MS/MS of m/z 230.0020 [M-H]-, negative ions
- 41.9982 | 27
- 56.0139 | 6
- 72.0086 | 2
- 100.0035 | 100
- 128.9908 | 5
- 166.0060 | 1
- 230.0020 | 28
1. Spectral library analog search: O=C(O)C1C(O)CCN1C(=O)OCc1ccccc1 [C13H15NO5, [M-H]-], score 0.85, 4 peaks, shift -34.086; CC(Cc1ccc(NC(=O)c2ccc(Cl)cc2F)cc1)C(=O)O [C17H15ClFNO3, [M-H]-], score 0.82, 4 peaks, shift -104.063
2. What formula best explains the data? C9H7ClFNO3
3. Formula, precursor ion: C9H6ClFNO3-
4. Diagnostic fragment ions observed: 41.9982 = cyanate
5. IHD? 6
6. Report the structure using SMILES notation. O=C(O)CNC(=O)c1c(F)cccc1Cl
7. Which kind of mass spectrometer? Orbitrap ID-X, MSn scans merged into one pseudo-MS2
8. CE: NCE 15/20/40/60 merged
